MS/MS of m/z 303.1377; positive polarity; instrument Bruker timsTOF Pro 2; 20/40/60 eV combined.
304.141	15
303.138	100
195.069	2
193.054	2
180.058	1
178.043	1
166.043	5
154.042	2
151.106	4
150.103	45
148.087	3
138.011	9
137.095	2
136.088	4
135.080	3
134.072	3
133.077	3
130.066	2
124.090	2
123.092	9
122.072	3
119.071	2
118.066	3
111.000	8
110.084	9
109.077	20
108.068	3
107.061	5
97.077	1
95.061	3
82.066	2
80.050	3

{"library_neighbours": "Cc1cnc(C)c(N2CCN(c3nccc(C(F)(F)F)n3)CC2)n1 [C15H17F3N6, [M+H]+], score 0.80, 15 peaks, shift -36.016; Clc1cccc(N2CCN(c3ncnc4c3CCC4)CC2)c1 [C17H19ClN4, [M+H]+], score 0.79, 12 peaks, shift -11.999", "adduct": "[M+H]+", "formula": "C16H19ClN4", "smiles": "c1(C)cnc(C)c(N2CCN(c3cccc(Cl)c3)CC2)n1"}
